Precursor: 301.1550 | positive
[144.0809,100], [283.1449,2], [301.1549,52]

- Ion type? [M+H]+
- Formula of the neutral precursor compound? C17H20N2O3
- Assign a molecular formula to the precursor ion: C17H21N2O3+
- Main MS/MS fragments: 144.0809 C10H10N+
- Structural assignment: Cc1cn(CC(=O)N2CCCC(C(=O)O)C2)c2ccccc12
- Name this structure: 1-[2-(3-methyl-1H-indol-1-yl)acetyl]piperidine-3-carboxylic acid
- Instrument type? Bruker timsTOF Pro 2
- Which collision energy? 20 eV
- CCS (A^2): 169.1
